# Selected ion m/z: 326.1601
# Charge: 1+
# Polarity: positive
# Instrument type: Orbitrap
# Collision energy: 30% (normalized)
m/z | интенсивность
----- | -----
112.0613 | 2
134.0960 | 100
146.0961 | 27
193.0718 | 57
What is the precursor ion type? [M+H]+. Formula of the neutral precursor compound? C17H19N5O2. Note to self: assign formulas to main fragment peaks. 193.0718 C8H9N4O2+, 146.0961 C10H12N+, 134.0960 C9H12N+. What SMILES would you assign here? Cn1c(=O)c2[nH]c(CN3CCc4ccccc4C3)nc2n(C)c1=O.
